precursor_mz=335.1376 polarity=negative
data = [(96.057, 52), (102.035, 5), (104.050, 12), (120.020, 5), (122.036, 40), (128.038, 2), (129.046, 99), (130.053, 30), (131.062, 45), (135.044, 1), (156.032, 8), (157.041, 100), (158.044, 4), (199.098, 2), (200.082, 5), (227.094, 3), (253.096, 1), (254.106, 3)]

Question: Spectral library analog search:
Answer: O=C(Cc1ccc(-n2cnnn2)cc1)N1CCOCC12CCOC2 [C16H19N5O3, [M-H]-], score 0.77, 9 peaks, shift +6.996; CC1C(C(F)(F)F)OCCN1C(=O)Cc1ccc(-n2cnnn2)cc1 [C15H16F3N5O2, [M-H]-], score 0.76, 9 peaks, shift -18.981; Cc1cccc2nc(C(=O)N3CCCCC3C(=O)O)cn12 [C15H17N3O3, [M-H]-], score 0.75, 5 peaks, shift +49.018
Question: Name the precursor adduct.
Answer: [M-H]-
Question: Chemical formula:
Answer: C16H16N8O
Question: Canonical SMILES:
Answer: Cc1cc(NC(=O)Cc2ccc(-n3cnnn3)cc2)n(CCC#N)n1
Question: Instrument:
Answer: Bruker timsTOF Pro 2
Question: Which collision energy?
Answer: 40 eV
Question: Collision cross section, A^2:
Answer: 180.8
